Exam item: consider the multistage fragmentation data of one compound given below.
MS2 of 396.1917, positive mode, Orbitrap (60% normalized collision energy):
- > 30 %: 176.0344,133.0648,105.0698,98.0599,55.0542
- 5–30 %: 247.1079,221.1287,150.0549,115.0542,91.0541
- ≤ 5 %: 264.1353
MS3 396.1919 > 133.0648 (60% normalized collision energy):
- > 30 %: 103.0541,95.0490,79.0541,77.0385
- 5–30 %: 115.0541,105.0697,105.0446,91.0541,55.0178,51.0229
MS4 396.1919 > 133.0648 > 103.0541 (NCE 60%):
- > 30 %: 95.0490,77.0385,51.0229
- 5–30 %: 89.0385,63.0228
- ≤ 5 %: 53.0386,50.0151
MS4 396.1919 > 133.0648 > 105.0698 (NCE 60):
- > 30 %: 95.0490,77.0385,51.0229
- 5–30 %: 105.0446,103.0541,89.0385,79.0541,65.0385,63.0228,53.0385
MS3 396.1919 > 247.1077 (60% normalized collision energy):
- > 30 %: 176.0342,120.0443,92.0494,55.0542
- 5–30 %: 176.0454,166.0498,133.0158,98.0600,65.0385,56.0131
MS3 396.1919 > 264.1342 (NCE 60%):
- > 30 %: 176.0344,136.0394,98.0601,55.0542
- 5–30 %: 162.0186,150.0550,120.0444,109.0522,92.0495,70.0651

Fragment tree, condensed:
C22H26N3O4+ -(C13H17N3O3)-> C9H9O+ -(CH2O)-> C8H7+
C22H26N3O4+ -(C13H17N3O3)-> C9H9O+ -(CO)-> C8H9+
C22H26N3O4+ -(C9H11NO)-> C13H15N2O3+
C22H26N3O4+ -(C9H8O)-> C13H18N3O3+
Adduct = [M+H]+
Formula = C22H25N3O4
Smiles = COc1ccc(C(=O)N2CCCC2)cc1NC(=O)NC1c2ccccc2CC1O
